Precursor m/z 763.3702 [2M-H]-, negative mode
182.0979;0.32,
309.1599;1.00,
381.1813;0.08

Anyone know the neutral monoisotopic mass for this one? 382.1893
Which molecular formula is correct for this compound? C22H26N2O4
Precursor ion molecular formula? C44H51N4O8-
Identify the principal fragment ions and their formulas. 381.1813 C22H25N2O4-; 309.1599 C19H21N2O2-; 182.0979 C13H12N-
Substructure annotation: carboxylic acid; amide; benzene ring; pyridine
Propose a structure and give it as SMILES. Cc1ccc2nc(C3CC3)cc(C(=O)N(CCC(=O)O)CC3CCCO3)c2c1
Instrument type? Bruker timsTOF Pro 2
Collision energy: 60 eV
CCS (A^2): 271.2
